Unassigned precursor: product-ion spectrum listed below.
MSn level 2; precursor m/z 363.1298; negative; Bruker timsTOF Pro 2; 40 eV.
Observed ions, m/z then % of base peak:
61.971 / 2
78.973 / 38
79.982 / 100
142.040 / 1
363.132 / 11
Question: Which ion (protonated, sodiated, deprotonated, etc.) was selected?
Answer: [M-H]-
Question: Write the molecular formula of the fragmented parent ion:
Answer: C17H20FN4O2S-
Question: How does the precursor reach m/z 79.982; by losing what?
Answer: C17H18FN3
Question: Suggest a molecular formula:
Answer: C17H21FN4O2S
Question: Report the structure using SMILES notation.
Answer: Cc1cnc(N2CCC(CS(N)(=O)=O)CC2)nc1-c1ccccc1F
Question: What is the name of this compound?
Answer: {1-[4-(2-fluorophenyl)-5-methylpyrimidin-2-yl]piperidin-4-yl}methanesulfonamide
